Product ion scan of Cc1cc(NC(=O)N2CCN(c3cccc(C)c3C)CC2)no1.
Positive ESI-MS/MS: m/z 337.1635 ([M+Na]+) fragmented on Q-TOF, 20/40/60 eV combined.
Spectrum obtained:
s (over 30%): 147.017 [C5H4N2NaO2+] 213.137 [C12H18N2Na+] 337.164 [C17H22N4NaO2+]
m (5 to 30%): 156.138
Collision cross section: 194.8
